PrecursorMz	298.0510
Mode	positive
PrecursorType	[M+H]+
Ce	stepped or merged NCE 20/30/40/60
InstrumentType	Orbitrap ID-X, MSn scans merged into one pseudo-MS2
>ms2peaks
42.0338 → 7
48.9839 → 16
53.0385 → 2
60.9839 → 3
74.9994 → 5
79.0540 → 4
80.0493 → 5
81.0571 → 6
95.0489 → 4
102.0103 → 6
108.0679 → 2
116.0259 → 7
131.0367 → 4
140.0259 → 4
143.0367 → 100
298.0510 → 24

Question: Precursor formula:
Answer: C13H14Cl2N3O+
Question: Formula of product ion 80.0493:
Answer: C5H6N+
Question: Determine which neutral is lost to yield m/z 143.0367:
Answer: C7H6ClNO
Question: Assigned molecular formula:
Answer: C13H13Cl2N3O
Question: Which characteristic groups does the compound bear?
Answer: amide, benzene ring, pyrazole, aryl chloride
Question: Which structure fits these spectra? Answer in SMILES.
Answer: Cc1nn(CC(=O)Nc2ccccc2Cl)c(C)c1Cl
